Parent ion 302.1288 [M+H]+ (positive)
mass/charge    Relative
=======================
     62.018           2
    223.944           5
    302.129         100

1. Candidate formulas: C19H15N3O (0.0 ppm), C11H16F5N3O (+0.6 ppm), C9H13F2N9O (+1.4 ppm), C9H21F2N5S2 (+2.9 ppm); 18 CHNOPSFCl formulas within 5 ppm
2. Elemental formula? C19H15N3O
3. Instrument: Orbitrap ID-X
4. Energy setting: NCE 20
